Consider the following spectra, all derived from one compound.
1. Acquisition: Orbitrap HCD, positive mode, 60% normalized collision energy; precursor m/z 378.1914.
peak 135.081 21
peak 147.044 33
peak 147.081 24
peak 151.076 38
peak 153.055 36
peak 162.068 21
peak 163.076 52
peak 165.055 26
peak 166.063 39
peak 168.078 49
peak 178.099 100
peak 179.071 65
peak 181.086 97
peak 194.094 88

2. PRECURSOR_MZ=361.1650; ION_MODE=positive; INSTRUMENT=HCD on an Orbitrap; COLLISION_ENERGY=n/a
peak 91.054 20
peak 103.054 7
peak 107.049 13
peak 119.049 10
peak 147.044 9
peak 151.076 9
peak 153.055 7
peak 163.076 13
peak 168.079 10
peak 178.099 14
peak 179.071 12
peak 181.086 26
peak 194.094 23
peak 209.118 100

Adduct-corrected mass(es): 360.1576 from 378.1914 as [M+NH4]+; 360.1577 from 361.1650 as [M+H]+.
Best-fit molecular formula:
C20H24O6
Dominant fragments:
from the [M+H]+ precursor, 209.118 C12H17O3+, 194.094 C11H14O3+, 181.086 C10H13O3+, 178.099 C11H14O2+, 91.054 C7H7+
Can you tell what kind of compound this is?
Phenylpropanes
Any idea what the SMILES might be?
COc1cc(C=O)ccc1OC(C)Cc1cc(OC)c(OC)c(OC)c1
